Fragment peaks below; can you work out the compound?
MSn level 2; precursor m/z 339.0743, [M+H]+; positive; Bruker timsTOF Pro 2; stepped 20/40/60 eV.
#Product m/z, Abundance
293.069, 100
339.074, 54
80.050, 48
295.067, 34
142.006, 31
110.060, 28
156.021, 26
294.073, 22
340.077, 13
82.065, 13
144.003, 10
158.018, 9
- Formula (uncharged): C15H15ClN2O5
- Structure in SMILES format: N#CC1(C(=O)Nc2ccc(OCC(=O)O)c(Cl)c2)CCOCC1
- Which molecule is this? 2-[2-chloro-4-(4-cyanooxane-4-amido)phenoxy]acetic acid
